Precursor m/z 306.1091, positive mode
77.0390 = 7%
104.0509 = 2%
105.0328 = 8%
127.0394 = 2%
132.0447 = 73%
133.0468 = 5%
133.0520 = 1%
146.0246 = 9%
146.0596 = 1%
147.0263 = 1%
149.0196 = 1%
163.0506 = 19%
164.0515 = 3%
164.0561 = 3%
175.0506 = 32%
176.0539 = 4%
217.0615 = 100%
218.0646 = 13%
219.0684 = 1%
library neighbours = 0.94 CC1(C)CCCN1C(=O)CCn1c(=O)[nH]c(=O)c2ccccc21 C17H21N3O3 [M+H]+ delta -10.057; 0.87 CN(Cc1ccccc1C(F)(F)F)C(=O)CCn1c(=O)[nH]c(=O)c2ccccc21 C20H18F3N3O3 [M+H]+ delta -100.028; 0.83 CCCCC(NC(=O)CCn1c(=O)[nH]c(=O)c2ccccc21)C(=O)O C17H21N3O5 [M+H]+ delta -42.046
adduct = [M+H]+
neutral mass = 305.1012
candidate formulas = C10H11F4N7 (+2.0 ppm), C14H15N3O5 (+2.1 ppm), C10H19F3NO4P (+4.7 ppm), C9H13F2N7O3 (-9.7 ppm); 44 CHNOPSFCl formulas within 10 ppm
formula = C14H15N3O5
groups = ester; amide; benzene ring; pyrimidine
smiles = CC(OC(=O)CCn1c(=O)[nH]c(=O)c2ccccc21)C(N)=O
name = 1-carbamoylethyl 3-(2,4-dioxo-1,2,3,4-tetrahydroquinazolin-1-yl)propanoate
instrument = Bruker timsTOF Pro 2
collision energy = 20/40/60 eV combined
ccs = 164.6
